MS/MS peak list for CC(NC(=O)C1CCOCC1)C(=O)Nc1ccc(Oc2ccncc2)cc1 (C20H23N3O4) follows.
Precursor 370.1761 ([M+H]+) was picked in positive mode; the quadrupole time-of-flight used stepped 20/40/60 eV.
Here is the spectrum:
79.0428=4
85.0659=3
96.0457=5
156.1030=9
171.0688=3
184.0980=6
186.0799=4
187.0876=62
197.0718=3
213.0952=44
214.1063=4
241.0982=3
258.1248=10
299.1405=4
370.1777=100
